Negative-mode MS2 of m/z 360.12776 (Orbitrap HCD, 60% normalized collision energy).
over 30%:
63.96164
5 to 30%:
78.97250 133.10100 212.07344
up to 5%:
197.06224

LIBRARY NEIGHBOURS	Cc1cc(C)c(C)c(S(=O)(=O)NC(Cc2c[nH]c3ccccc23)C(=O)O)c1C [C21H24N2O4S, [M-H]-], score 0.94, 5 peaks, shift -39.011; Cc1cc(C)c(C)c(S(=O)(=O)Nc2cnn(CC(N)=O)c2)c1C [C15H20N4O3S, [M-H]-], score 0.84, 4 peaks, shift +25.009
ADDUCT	[M-H]-
CANDIDATE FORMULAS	C19H23NO4S (+0.7 ppm), C9H21F2N7O4S (+1.8 ppm), C11H23Cl2F2N7 (-2.7 ppm), C20H19N5S (-3.0 ppm), C14H23F4NO3S (+4.3 ppm); 40 CHNOPSFCl formulas within 5 ppm
FORMULA	C19H23NO4S
SMILES	Cc1cc(C)c(C)c(S(=O)(=O)NC(Cc2ccccc2)C(=O)O)c1C
NAME	((2,3,5,6-tetramethylphenyl)sulfonyl)phenylalanine
